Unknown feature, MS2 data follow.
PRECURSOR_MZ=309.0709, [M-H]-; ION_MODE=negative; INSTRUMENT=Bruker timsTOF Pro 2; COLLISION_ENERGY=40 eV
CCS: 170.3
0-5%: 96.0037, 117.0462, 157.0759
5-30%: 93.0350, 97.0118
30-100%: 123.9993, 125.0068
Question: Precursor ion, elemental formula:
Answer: C17H13N2O2S-
Question: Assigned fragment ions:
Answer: 125.0068 C6H5OS-, 123.9993 C6H4OS-, 97.0118 C5H5S-, 93.0350 C6H5O-
Question: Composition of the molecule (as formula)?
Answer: C17H14N2O2S
Question: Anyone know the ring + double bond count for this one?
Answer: 12
Question: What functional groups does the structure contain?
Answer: lactam, phenol, nitrile, thioether, benzene ring
Question: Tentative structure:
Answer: N#Cc1ccc(N2CCC(Sc3ccccc3O)C2=O)cc1
